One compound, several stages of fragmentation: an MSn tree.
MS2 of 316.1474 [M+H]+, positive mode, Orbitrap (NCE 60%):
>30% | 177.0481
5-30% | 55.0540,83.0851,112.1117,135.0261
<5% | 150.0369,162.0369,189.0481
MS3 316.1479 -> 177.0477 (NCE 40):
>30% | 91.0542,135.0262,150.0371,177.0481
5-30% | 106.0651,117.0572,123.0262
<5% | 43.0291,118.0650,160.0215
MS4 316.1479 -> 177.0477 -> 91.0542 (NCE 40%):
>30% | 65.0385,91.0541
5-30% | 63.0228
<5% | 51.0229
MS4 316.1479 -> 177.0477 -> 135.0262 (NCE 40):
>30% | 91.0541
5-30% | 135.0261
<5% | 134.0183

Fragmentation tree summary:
C17H22N3OS+ -(C8H13NO)-> C9H9N2S+ -(CH2N2)-> C8H7S+
- What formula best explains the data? C17H21N3OS
- Report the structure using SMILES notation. O=C(CNC1CCCCC1)Nc1nc(-c2ccccc2)cs1
